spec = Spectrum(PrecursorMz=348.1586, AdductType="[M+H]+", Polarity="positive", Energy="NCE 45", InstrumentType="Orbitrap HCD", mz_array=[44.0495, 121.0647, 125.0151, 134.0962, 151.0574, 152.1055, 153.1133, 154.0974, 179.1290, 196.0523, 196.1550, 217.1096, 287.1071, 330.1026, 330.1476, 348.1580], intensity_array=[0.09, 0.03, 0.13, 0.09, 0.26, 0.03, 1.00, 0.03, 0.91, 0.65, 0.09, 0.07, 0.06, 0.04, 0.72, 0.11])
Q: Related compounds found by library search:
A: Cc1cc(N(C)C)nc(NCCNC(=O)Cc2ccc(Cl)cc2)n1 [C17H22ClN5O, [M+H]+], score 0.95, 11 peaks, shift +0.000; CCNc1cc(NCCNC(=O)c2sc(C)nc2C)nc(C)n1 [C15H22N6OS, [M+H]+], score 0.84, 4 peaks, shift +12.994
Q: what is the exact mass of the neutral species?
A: 347.1521
Q: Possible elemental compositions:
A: C12H27F2N3O2S2 (+0.1 ppm), C14H22F5NO3 (-1.9 ppm), C22H21NO3 (-2.4 ppm); 29 CHNOPSFCl formulas within 5 ppm
Q: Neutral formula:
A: C22H21NO3
Q: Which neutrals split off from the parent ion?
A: H2O (water) to 330.1476
Q: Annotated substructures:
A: tertiary amine, benzene ring
Q: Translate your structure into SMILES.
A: Cc1c(Cc2ccccc2)c(=O)oc2c3c(ccc12)OCN(C1CC1)C3
